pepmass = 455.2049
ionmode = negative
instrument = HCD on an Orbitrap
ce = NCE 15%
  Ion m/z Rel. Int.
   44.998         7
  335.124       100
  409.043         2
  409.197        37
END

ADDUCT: [M+HCOO]-
CANDIDATE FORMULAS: C21H26N6O3 (+0.1 ppm), C13H27F5N6O3 (+0.5 ppm), C14H32ClN8O2P (-1.8 ppm), C17H30F3N4O2P (+2.1 ppm); 44 CHNOPSFCl formulas within 5 ppm
FORMULA: C21H26N6O3
FRAGMENTS: 409.197 C21H25N6O3-, 44.998 CHO2-
SMILES: CN(CCNc1ccc2ncc(-c3ccc(C(N)=O)cc3)n2n1)C(=O)OC(C)(C)C
